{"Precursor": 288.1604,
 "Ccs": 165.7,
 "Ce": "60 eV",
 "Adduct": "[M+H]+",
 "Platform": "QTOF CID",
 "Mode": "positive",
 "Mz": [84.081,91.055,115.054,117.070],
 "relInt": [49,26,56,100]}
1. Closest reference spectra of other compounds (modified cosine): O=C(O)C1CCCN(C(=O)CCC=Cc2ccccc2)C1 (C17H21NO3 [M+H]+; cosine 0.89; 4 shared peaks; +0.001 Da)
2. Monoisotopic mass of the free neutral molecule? 287.1521
3. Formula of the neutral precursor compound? C17H21NO3
4. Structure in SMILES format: O=C(O)C1CCCCN1C(=O)CC1CCc2ccccc21
5. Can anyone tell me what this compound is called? (2R)-1-[2-(2,3-dihydro-1H-inden-1-yl)acetyl]piperidine-2-carboxylic acid
